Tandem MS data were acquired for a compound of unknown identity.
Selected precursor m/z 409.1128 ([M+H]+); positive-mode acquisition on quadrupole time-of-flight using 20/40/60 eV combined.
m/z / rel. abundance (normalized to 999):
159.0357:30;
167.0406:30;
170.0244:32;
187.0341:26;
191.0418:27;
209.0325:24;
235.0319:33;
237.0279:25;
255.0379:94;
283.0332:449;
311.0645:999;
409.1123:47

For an [M+H]+ ion, the uncharged species has mass 409.1128 - 1.0073 = 408.1055 Da.
Mass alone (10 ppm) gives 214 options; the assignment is C18H15F3N4O4, error +2.4 ppm, RDBE 12.
Fragments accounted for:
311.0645 C14H10F3N2O3+, loss of C4H6N2O
283.0332 C12H6F3N2O3+, loss of C6H10N2O
255.0379 C11H6F3N2O2+, loss of C7H10N2O2
235.0319 C11H5F2N2O2+, loss of C7H11FN2O2
Fragment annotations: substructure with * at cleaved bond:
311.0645 *C(=O)c1ccc(-n2ncc(C(=O)OCC)c2C(F)(F)F)cc1
283.0332 *OC(=O)c1cnn(-c2ccc(C(*)=O)cc2)c1C(F)(F)F
255.0379 *OC(=O)c1cnn(-c2ccc(*)cc2)c1C(F)(F)F
Answer: C18H15F3N4O4, CCOC(=O)c1cnn(-c2ccc(C(=O)NCc3ccon3)cc2)c1C(F)(F)F
